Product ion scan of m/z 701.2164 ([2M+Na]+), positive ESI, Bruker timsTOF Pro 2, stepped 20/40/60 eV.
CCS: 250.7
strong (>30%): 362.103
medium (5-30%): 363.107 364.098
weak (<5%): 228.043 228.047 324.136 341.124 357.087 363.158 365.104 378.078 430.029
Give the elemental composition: C16H21NO5S
What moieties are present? ester; methoxy; sulfonamide; benzene ring
Deduced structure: c1c(OC)ccc(S(=O)(=O)N2CCC=C(C)C2)c1CC(=O)OC
What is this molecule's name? methyl 2-{5-methoxy-2-[(5-methyl-1,2,3,6-tetrahydropyridin-1-yl)sulfonyl]phenyl}acetate
